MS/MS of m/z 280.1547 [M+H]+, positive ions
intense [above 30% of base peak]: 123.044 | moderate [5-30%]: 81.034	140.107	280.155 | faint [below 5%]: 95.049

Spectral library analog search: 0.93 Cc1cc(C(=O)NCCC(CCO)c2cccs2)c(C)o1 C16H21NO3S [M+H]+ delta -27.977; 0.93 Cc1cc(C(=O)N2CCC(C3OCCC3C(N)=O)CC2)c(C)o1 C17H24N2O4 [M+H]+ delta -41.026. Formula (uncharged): C15H21NO4. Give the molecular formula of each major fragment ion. 140.107 C8H14NO+; 123.044 C7H7O2+; 81.034 C5H5O+. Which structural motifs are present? carboxylic acid, amide, piperidine, furan. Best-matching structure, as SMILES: Cc1cc(C(=O)N2CCCCC2CCC(=O)O)c(C)o1. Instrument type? Bruker timsTOF Pro 2. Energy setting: stepped 20/40/60 eV. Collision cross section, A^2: 163.4.
